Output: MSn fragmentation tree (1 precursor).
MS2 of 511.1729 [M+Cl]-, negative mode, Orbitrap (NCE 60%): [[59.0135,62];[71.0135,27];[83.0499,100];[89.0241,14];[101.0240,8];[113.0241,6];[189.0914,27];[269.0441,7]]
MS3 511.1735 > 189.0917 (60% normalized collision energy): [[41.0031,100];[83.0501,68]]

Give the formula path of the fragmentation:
C25H32ClO9- -(C13H19ClO7)-> C12H13O2-
Question: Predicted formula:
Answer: C25H32O9
Question: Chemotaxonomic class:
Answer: Phenylpropanoids and polyketides > Diarylheptanoids > Linear diarylheptanoids
Question: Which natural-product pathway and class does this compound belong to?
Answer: Shikimates and Phenylpropanoids / Diarylheptanoids / Linear diarylheptanoids
Question: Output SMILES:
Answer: O=C(CCc1ccc(O)cc1)CC(CCc1ccc(O)cc1)OC1OC(CO)C(O)C(O)C1O
Question: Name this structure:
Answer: 1,7-bis(4-hydroxyphenyl)-5-[(2R,3R,4S,5S,6R)-3,4,5-trihydroxy-6-(hydroxymethyl)oxan-2-yl]oxyheptan-3-one
Question: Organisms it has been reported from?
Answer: Betula platyphylla, Betula pendula, Alnus japonica and 11 more
